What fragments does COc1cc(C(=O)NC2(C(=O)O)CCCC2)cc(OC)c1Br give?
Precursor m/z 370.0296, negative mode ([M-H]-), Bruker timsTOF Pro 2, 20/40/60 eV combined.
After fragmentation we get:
78.918	44
122.037	3
214.972	7
216.066	5
246.113	16
326.039	32
370.029	100
